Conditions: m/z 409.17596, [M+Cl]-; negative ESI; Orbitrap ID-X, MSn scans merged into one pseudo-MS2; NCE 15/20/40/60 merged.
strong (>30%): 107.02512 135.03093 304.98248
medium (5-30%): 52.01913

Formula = C18H26N6O3
Smiles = O(CC)c1cc(NCC2CC(=O)N(CCOC)C2c2cnn(C)c2)ncn1
